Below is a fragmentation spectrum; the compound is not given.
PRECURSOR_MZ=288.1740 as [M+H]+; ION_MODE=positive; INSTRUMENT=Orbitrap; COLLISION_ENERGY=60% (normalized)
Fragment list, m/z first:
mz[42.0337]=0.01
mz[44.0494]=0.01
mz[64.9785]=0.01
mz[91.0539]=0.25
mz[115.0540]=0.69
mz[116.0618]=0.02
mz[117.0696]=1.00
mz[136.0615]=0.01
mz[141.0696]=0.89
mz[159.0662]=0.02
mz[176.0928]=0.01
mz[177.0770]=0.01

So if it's [M+H]+, the molecule itself is 288.1740 - 1.0073 = 287.1667 Da.
6 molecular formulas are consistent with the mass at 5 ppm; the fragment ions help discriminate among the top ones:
C13H25N3O2S -0.1 ppm, 9%
C11H19F2N7 -1.0 ppm, 44%
C21H21N -2.4 ppm, 98%
C8H20F3N7O -4.9 ppm, 65%
Consensus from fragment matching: C21H21N (-2.4 ppm error, RDBE 12).
Annotated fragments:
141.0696 C11H9+, loss of C10H13N
117.0696 C9H9+, loss of C12H13N
115.0540 C9H7+, loss of C12H15N
91.0539 C7H7+, loss of C14H15N; benzyl/tropylium
Answer: Naftifine; C21H21N; C(=Cc1ccccc1)CN(C)Cc1cccc2ccccc12
Caveat: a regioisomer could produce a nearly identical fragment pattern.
